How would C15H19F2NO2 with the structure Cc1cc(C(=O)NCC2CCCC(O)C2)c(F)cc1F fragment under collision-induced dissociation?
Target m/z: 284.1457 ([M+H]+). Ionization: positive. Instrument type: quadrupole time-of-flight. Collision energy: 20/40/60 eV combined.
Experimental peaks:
strong (>30%): 155.0308 [C8H5F2O+] 266.1358 [C15H18F2NO+]
medium (5-30%): 95.0857 [C7H11+] 127.0356 [C7H5F2+] 172.0573 [C8H8F2NO+] 184.0572 [C9H8F2NO+]
weak (<5%): 101.0197 107.0291 [C7H4F+]
